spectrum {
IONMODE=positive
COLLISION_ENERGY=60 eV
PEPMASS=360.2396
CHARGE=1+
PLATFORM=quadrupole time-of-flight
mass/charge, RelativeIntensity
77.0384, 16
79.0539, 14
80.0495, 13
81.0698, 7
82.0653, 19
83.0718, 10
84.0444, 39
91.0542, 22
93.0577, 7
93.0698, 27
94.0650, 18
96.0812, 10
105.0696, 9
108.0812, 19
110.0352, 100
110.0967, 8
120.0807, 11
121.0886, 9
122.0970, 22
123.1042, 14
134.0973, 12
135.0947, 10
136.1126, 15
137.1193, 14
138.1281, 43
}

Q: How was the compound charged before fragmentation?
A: [M+H]+
Q: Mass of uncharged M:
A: 359.2321
Q: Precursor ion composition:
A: C19H30N5O2+
Q: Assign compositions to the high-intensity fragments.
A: 138.1281 C9H16N+, 122.0970 C8H12N+, 110.0352 C4H4N3O+, 108.0812 C7H10N+, 93.0698 C7H9+, 91.0542 C7H7+, 84.0444 C4H6NO+, 82.0653 C5H8N+
Q: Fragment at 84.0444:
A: C4H6NO+
Q: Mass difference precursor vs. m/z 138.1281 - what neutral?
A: C10H14N4O2
Q: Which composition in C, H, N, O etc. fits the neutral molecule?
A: C19H29N5O2
Q: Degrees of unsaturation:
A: 8
Q: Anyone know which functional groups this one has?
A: amide, piperidine
Q: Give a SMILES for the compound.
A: Cc1n[nH]nc1C(=O)N1CCCC2C(NC(=O)CC3(C)CC3)C(C)(C)C21
